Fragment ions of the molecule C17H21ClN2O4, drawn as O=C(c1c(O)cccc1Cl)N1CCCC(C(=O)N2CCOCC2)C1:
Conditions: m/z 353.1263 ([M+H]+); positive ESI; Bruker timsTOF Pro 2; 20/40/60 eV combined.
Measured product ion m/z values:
84.0809,48.8
88.0758,15.2
99.0006,10.2
100.0754,4.6
112.0760,44.4
154.9899,41.9
170.1177,8.7
199.1445,100.0
266.0585,10.0
353.1256,58.1
Ion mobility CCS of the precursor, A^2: 177.2
